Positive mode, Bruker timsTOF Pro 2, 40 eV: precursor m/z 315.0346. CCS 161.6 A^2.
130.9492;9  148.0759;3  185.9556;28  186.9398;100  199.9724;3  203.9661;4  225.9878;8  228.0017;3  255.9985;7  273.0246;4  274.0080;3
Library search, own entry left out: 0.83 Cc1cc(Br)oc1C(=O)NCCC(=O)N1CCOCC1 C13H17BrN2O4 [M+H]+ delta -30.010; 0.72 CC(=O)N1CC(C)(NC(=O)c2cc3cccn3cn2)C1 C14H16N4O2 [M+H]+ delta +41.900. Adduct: [M+H]+. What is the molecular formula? C12H15BrN2O3. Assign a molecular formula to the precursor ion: C12H16BrN2O3+. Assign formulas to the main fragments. 273.0246 C10H14BrN2O2+, 255.9985 C10H11BrNO2+, 225.9878 C9H9BrNO+, 203.9661 C6H7BrNO2+, 199.9724 C7H7BrNO+, 186.9398 C6H4BrO2+, 185.9556 C6H5BrNO+, 130.9492 C4H4Br+. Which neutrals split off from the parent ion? C2H2O (ketene) to 273.0246. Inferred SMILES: CC(=O)N1CC(C)(NC(=O)c2cc(C)c(Br)o2)C1.
